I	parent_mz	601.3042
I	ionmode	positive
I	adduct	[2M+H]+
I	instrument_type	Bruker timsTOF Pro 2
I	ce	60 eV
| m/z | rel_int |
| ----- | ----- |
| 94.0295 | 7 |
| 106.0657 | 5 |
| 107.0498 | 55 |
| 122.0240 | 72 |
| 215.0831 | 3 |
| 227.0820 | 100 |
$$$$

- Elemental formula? C17H20N2O3
- Annotation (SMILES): C(=O)(Nc1ccc(COC(C)(C)C)cc1)c1cc[nH]c(=O)c1
